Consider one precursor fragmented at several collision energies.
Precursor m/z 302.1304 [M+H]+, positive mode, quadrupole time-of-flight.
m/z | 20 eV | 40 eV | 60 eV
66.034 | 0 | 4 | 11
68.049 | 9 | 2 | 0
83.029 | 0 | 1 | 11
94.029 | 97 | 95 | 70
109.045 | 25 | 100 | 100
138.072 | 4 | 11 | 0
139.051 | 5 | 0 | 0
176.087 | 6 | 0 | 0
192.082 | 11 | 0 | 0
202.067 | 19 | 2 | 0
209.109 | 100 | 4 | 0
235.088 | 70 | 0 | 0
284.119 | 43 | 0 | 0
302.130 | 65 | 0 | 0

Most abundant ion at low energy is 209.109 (C11H14FN2O+); at high energy it is 109.045 (C7H6F+).
fragments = 284.119 C16H15FN3O+; 235.088 C12H12FN2O2+; 209.109 C11H14FN2O+; 192.082 C11H11FNO+; 138.072 C8H9FN+; 109.045 C7H6F+; 94.029 C5H4NO+; 66.034 C4H4N+
formula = C16H16FN3O2
smiles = O=C(NC1CCN(Cc2ccc(F)cc2)C1=O)c1ccc[nH]1
